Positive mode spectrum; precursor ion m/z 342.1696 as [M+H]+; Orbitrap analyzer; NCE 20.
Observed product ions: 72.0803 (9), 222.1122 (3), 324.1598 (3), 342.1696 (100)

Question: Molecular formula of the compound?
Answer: C20H23NO4
Question: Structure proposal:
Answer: CC1CN(CCOc2cccc(C(=O)O)c2)CC(c2ccccc2)O1
